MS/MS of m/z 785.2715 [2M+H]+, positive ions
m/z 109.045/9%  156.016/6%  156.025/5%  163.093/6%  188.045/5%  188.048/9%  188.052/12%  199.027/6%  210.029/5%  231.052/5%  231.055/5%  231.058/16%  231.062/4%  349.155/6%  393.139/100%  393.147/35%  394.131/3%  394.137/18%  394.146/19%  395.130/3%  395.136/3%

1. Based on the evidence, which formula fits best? C18H21FN4O3S
2. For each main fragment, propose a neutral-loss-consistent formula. 109.045 C7H6F+
3. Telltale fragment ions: 109.045 = fluorobenzyl
4. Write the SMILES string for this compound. COC(=O)CCc1nnc(NC(=O)NC2(c3ccc(F)cc3)CCCC2)s1
5. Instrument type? Bruker timsTOF Pro 2
6. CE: 20/40/60 eV combined
7. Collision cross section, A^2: 274.7
